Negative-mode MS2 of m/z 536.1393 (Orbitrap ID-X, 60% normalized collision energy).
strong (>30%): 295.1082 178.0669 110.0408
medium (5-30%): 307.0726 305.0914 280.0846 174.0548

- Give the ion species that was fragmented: [M+Cl]-
- Theoretical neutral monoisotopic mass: 501.1700
- Give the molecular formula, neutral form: C28H24FN3O5
- Exercise: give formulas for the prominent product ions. 307.0726 C17H11N2O4-, 295.1082 C17H15N2O3-, 178.0669 C10H9FNO-, 110.0408 C6H5FN-
- Which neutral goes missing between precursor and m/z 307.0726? C11H13ClFNO
- Superclass/class: Organic oxygen compounds > Organooxygen compounds > Ethers
- Any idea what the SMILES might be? n1ccc(Oc2ccc(NC(=O)C3(C(=O)Nc4ccc(F)cc4)CC3)cc2)c2cc(OC)c(OC)cc12
- Name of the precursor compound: Cabozantinib
